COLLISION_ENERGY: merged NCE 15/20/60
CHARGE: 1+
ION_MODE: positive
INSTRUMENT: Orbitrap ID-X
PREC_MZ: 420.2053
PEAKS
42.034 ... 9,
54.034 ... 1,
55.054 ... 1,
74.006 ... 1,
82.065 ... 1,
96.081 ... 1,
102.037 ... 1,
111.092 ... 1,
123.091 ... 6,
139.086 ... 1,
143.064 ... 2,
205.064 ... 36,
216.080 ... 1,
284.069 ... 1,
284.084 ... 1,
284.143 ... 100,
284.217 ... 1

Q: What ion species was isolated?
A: [M+H]+
Q: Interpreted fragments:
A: 284.143 C13H22N3O2S+, 123.091 C7H11N2+, 42.034 C2H4N+
Q: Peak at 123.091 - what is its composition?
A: C7H11N2+
Q: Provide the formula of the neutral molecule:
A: C20H29N5O3S
Q: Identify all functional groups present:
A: sulfonamide, piperidine, imidazole
Q: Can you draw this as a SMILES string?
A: CC(C)c1nc(S(=O)(=O)N2CCC(COc3cc4c(nn3)CCC4)CC2)cn1C
